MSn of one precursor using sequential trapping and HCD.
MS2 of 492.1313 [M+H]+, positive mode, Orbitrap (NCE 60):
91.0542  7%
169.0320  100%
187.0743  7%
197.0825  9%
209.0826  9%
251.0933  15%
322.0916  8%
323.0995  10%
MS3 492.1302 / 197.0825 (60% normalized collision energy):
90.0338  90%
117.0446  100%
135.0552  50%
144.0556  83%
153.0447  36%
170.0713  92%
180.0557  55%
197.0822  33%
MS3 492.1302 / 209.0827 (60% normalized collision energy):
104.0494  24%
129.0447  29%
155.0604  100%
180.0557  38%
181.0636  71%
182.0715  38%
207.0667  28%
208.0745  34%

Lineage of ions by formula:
C22H21F3N5O3S+, minus C10H12F3NO3S gives C12H9N4+
formula: C22H20F3N5O3S
class: Organoheterocyclic compounds > Quinolines and derivatives > Quinolones and derivatives
smiles: CS(=O)(=O)c1cccc(CNc2nc(Nc3ccc4c(c3)CCC(=O)N4)ncc2C(F)(F)F)c1
